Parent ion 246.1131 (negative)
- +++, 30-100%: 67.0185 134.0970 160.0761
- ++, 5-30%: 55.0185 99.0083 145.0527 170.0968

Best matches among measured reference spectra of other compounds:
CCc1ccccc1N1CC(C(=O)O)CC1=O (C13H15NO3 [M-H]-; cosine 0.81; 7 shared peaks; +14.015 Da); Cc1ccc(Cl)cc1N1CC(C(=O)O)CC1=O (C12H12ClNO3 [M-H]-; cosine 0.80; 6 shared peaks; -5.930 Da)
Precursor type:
[M-H]-
Molecular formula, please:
C14H17NO3
What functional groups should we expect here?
carboxylic acid, lactam, benzene ring
Inferred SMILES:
Cc1cc(C)c(N2CC(C(=O)O)CC2=O)c(C)c1
Instrument:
Orbitrap ID-X
Energy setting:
NCE 60%
